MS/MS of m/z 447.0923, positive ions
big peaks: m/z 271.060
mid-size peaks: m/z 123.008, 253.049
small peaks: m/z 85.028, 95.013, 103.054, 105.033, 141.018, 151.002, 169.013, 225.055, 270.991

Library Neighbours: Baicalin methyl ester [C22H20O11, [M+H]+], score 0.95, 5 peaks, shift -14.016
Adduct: [M+H]+
Neutral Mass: 446.0849
Formula: C21H18O11
Class: Flavonoids / Flavonoid glycosides
Name: Baicalin
Smiles: O=C(O)C1OC(Oc2cc3oc(-c4ccccc4)cc(=O)c3c(O)c2O)C(O)C(O)C1O
Main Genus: Scutellaria
Instrument: Orbitrap ID-X
Collision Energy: NCE 60%
